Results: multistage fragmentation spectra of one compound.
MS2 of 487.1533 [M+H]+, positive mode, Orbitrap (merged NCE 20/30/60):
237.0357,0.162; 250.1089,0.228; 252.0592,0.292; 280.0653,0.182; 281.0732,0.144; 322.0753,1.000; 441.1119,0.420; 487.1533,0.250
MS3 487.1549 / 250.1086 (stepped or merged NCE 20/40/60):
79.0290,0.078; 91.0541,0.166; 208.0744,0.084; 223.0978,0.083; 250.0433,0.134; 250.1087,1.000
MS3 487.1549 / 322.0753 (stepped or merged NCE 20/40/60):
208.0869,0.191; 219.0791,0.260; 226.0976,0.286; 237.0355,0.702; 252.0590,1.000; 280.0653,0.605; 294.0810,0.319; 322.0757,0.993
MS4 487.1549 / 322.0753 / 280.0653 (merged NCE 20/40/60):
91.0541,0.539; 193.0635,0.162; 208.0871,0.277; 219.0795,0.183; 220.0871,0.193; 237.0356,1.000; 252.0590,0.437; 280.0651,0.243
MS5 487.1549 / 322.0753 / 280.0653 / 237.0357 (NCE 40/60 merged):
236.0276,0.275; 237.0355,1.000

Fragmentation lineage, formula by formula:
C25H23N6O3S+, minus C11H11NO3S gives C14H12N5+
C25H23N6O3S+, minus C9H11NO2 gives C16H12N5OS+, minus C2H2O gives C14H10N5S+, minus CH3N2 gives C13H7N3S+
Question: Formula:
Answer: C25H22N6O3S
Question: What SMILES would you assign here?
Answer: CCOC(=O)c1ccccc1NC(=O)CSc1nnc2c3cc(-c4ccc(C)cc4)nn3ccn12
